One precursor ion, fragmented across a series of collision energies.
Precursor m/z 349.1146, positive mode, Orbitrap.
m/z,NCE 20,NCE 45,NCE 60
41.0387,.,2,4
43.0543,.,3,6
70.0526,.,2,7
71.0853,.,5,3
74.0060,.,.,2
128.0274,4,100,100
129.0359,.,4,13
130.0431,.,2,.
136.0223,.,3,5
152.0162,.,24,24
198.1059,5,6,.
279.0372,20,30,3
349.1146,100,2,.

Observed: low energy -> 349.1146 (C16H21N4OS2+) base peak; high energy -> 128.0274 (C4H6N3S+) base peak.
- Ionization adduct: [M+H]+
- Best-fit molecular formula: C16H20N4OS2
- Annotated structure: CC(C)CCSc1nnc(Cn2c(=O)sc3ccccc32)n1C
